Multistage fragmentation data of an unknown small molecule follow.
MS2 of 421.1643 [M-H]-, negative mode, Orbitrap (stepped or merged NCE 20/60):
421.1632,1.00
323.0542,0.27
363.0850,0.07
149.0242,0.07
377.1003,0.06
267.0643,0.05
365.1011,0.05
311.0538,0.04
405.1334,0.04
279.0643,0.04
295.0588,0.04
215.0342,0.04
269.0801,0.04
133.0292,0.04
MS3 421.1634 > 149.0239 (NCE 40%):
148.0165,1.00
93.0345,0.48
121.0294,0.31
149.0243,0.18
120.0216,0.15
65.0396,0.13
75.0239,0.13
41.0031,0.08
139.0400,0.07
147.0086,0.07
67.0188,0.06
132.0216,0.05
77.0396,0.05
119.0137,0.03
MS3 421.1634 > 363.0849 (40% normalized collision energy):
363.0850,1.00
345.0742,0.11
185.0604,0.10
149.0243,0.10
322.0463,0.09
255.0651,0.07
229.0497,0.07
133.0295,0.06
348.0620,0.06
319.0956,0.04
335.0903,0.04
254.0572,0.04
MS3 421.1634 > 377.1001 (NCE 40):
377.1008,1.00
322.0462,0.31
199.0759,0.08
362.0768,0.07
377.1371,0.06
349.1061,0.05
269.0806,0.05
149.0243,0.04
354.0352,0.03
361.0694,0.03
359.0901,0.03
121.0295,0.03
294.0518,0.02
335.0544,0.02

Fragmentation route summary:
C25H25O6- -(C4H10)-> C21H15O6-
C25H25O6- -(C3H8)-> C22H17O6-
FORMULA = C25H26O6
NP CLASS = Shikimates and Phenylpropanoids; Isoflavonoids
SMILES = CC(C)=CCc1c(O)c(CC=C(C)C)c2occ(-c3ccc(O)c(O)c3)c(=O)c2c1O
NAME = 6,8-Diprenylorobol
REPORTED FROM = Millettia pachycarpa, Flemingia macrophylla, Erythrina sigmoidea, Millettia extensa and 1 more
